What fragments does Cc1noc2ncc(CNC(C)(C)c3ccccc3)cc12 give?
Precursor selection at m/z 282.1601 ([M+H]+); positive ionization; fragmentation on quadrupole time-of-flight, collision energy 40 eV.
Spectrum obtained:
# s (over 30%)
91.055,92.059,107.061 [C6H7N2+],108.046,119.085 [C9H11+],120.069 [C7H8N2+],134.049 [C7H6N2O+],135.056 [C7H7N2O+],148.051 [C7H6N3O+],148.064 [C8H8N2O+],162.067 [C8H8N3O+]
# m (5 to 30%)
94.029,128.063,140.107
